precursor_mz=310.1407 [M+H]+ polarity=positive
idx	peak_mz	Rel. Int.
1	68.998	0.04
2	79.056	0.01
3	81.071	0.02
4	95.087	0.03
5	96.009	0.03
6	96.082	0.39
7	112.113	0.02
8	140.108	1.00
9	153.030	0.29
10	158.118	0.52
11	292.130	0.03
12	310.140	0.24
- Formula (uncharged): C14H19N3O5
- State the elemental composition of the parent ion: C14H20N3O5+
- Substructures: carboxylic acid, amide, piperidine, pyrimidine
- Structure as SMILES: Cn1c(=O)[nH]cc(C(=O)N2CCCC(CCC(=O)O)C2)c1=O
- What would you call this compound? 3-[1-(3-methyl-2,4-dioxo-1,2,3,4-tetrahydropyrimidine-5-carbonyl)piperidin-3-yl]propanoic acid
- Which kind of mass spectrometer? Bruker timsTOF Pro 2
- Which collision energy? stepped 20/40/60 eV
- CCS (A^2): 166.6
